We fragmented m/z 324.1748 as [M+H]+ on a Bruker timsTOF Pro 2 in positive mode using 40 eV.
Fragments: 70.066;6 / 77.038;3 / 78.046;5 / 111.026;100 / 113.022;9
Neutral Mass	323.1667
Precursor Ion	C16H26N3O2S+
Fragments	111.026 C6H7S+, 70.066 C4H8N+
Diagnostic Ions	70.066 = pyrrolinium (proline/pyrrolidine immonium)
Formula	C16H25N3O2S
Rdbe	6
Groups	amide; urea; pyrrolidine; thiophene
Smiles	c1cc(C)c(CN(C)C(=O)C2CCCN2C(=O)NC(C)C)s1
